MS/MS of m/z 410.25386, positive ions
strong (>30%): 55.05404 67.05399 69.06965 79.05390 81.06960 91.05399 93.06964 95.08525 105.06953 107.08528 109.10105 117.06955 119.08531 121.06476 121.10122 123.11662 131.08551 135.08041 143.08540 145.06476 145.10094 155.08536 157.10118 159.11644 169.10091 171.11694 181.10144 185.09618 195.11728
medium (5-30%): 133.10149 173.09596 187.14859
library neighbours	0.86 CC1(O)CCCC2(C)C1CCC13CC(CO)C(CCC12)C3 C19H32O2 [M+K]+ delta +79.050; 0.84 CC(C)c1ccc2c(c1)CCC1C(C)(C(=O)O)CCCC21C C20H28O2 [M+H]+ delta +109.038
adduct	[M+NH4]+
neutral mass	392.2199
formula	C22H32O6
precursor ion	C22H36NO6+
class	Lipids and lipid-like molecules > Prenol lipids > Diterpenoids
smiles	CC(=O)OCC(=CC(=O)O)CCC1C(C=O)=CC(O)C2C(C)(C)CCCC12C
reported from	Acritopappus confertus
instrument	Orbitrap ID-X
collision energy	NCE 60
